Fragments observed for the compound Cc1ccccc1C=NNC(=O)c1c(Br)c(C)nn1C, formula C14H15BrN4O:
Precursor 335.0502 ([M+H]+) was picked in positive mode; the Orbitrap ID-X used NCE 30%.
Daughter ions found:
Strong (over 30%): 118.0651 [C8H8N+],174.9868 [C5H8BrN2+]
Medium (5 to 30%): 91.0541 [C7H7+],96.0682 [C5H8N2+],161.0710 [C9H9N2O+],200.9660 [C6H6BrN2O+],217.9928 [C6H9BrN3O+],335.0506 [C14H16BrN4O+]
Weak (up to 5%): 117.0573 [C8H7N+]
